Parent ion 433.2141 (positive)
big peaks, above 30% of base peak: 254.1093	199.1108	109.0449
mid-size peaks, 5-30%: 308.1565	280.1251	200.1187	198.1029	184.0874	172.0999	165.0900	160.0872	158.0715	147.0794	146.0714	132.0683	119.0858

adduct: [M+H]+
neutral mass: 432.2074
candidate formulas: C23H35ClF2OS (+0.7 ppm), C24H25FN6O (-1.3 ppm), C21H34F2N2OS2 (-2.9 ppm), C18H29F5N2O4 (+4.8 ppm), C16H32N8O2S2 (-5.0 ppm); 66 CHNOPSFCl formulas within 5 ppm
formula: C24H25FN6O
precursor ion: C24H26FN6O+
diagnostic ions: 109.0449 = fluorobenzyl
groups: benzene ring; piperidine; imidazole; pyrimidine; aryl fluoride
name: Mizolastine
smiles: c1cc(Cn2c(N3CCC(N(C)c4nccc(=O)[nH]4)CC3)nc3ccccc32)ccc1F
instrument: Orbitrap ID-X
collision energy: 45% (normalized)
